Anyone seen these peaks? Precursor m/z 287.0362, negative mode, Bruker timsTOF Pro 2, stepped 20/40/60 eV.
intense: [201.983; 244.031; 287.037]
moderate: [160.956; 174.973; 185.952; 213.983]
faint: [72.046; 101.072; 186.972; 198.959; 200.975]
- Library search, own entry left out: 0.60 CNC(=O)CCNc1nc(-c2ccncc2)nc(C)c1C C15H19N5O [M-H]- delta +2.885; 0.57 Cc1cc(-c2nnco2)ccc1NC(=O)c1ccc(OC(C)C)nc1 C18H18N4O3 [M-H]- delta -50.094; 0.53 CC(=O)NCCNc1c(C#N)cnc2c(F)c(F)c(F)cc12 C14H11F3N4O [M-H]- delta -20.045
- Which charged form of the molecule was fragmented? [M-H]-
- Formula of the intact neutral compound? C12H14Cl2N2O2
- Major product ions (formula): 244.031 C11H12Cl2NO-; 213.983 C9H6Cl2NO-; 201.983 C8H6Cl2NO-; 174.973 C7H5Cl2O-; 160.956 C6H3Cl2O-
- Proposed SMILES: CC(CN)C(=O)NC1COc2c1ccc(Cl)c2Cl
